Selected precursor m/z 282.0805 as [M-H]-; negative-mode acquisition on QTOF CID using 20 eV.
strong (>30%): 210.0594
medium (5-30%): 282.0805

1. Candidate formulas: C13H17NO4S (-0.2 ppm), C16H14ClN3 (+0.5 ppm), C7H18N5O3PS (+3.5 ppm), C11H16F3NO2S (+8.4 ppm), C9H13N7O2S (+9.3 ppm); 29 CHNOPSFCl formulas within 10 ppm
2. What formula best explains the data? C13H17NO4S
3. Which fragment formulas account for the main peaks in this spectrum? 210.0594 C10H12NO2S-
4. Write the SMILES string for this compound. O=C(O)CCNS(=O)(=O)c1ccc2c(c1)CCCC2
5. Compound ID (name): 3-(5,6,7,8-tetrahydronaphthalene-2-sulfonamido)propanoic acid
